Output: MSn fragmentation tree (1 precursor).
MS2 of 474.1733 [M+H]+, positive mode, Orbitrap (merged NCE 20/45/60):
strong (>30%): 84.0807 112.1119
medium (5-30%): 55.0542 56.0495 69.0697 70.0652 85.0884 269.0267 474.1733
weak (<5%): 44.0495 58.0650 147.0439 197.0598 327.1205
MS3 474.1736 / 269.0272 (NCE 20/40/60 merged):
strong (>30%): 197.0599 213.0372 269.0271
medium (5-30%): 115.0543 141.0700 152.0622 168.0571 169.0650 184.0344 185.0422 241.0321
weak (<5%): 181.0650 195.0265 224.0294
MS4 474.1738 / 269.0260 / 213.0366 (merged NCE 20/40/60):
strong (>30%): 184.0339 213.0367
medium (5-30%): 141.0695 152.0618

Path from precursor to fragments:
C28H28NO4S+, minus C13H19NO gives C15H9O3S+, minus C2O2 gives C13H9OS+
1. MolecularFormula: C28H27NO4S
2. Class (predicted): Organic oxygen compounds > Organooxygen compounds > Carbonyl compounds
3. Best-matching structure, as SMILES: O=C(c1ccc(OCCN2CCCCC2)cc1)c1c(-c2ccc(O)cc2)sc2cc(O)ccc12
4. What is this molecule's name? raloxifene
